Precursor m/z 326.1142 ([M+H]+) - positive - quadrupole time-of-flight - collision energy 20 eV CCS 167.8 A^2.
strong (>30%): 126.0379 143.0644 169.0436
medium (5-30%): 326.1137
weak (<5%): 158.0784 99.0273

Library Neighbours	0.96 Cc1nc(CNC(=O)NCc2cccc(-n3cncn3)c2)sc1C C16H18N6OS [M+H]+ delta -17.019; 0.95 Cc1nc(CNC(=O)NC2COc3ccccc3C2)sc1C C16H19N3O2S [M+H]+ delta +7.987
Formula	C15H17F2N3OS
Precursor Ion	C15H18F2N3OS+
Fragments	169.0436 C7H9N2OS+
Smiles	C(Cc1cc(F)cc(F)c1)NC(=O)NCc1ncc(CC)s1
